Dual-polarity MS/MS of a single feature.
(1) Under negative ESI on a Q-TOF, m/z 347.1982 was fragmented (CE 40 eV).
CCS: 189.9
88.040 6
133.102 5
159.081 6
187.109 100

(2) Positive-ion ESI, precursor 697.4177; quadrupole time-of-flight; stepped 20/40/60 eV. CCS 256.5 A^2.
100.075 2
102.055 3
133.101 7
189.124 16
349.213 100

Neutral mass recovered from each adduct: 348.2055 from 347.1982 as [M-H]-, 348.2052 from 697.4177 as [2M+H]+.
FORMULA	C19H28N2O4
FRAGMENTS	from the [M-H]- precursor, 187.109 C8H15N2O3-, 159.081 C11H11O-, 133.102 C10H13-, 88.040 C3H6NO2-
SMILES	Cc1cc(C)c(CC(=O)N2CCOC(CN(C)CC(=O)O)C2)c(C)c1
